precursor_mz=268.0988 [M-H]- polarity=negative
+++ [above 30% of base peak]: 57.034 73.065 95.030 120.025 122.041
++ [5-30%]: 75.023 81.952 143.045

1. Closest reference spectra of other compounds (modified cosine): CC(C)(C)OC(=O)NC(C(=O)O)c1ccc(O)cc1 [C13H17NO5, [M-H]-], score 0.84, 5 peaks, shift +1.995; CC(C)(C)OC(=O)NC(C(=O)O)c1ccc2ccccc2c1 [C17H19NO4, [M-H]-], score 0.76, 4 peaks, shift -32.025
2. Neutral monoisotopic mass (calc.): 269.1063
3. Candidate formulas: C10H21Cl2N3O (-0.3 ppm), C9H15N7OS (+0.7 ppm), C13H16FNO4 (-1.0 ppm), C8H17ClFN5O2 (+2.2 ppm); 9 CHNOPSFCl formulas within 5 ppm
4. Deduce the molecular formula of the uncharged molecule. C13H16FNO4
5. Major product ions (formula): 95.030 C6H4F-; 73.065 C4H9O-; 57.034 C3H5O-
6. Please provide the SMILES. CC(C)(C)OC(=O)NC(C(=O)O)c1cccc(F)c1
7. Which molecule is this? boc-(r)-2-amino-2-(3-fluorophenyl)acetic acid
8. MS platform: Orbitrap ID-X
9. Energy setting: 60% (normalized)
